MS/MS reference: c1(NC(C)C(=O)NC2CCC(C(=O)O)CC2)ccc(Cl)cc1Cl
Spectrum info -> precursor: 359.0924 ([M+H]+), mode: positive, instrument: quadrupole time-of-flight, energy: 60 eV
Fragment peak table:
m/e,Abundance
81.0699,0.14
91.0546,0.11
111.0000,0.05
117.0575,0.28
118.0649,0.39
126.0233,0.05
138.0111,0.05
152.0266,0.64
153.0341,0.94
159.9726,0.08
160.9796,0.11
188.0041,1.00
Collision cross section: 189.4
